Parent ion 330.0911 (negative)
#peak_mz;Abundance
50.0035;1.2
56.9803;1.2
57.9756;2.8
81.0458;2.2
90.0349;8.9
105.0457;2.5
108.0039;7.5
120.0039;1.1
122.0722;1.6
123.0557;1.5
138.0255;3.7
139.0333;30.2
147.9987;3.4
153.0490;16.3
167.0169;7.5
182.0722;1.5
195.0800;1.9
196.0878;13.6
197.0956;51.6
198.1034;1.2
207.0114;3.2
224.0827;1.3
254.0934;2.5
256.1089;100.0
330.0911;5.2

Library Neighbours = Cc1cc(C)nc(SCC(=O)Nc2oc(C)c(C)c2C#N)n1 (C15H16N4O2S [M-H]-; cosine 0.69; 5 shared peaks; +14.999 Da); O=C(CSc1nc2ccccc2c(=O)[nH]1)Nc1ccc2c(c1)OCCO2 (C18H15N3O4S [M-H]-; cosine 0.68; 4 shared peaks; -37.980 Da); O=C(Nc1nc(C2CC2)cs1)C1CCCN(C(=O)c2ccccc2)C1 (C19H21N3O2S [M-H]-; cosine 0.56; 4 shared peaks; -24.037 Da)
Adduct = [M-H]-
Candidate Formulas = C13H21ClF3NOS (-0.2 ppm), C15H19ClFNO4 (-0.9 ppm), C16H17N3O3S (-2.1 ppm), C11H20F2NO6P (-3.8 ppm), C11H20F3N3OS2 (-4.9 ppm); 34 CHNOPSFCl formulas within 5 ppm
Formula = C16H17N3O3S
Rdbe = 10
Groups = ester, amide, methoxy, thioether, benzene ring, pyrimidine
Smiles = O=C(OC)c1cccc(NC(=O)CSc2cc(C)nc(C)n2)c1
Instrument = Orbitrap ID-X, MSn scans merged into one pseudo-MS2
Collision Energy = NCE 20/30/40/60 merged
